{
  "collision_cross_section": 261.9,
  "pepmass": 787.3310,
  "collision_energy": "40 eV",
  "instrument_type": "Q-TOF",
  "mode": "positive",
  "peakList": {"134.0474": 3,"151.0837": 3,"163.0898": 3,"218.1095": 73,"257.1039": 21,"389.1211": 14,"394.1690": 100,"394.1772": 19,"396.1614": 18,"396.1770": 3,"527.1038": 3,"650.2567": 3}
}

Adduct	[2M+H]+
Formula	C21H20FN5O2
Smiles	n1(-c2ccccc2F)ncc(NC(C)c2nc(-c3ccc(OC)cc3)no2)c1C
